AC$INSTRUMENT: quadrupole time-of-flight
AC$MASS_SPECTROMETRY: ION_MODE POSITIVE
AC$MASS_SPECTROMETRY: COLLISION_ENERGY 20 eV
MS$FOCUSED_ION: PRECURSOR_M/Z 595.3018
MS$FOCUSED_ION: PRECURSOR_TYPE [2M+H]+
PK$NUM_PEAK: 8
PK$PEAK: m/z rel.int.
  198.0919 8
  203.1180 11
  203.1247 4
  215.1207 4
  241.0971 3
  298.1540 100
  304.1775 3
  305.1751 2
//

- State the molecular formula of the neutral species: C17H19N3O2
- Elemental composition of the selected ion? C34H39N6O4+
- Which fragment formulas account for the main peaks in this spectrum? 298.1540 C17H20N3O2+, 203.1180 C12H15N2O+, 198.0919 C13H12NO+
- Propose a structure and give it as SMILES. O=C(NCc1ccc(Cn2ccccc2=O)cc1)NC1CC1
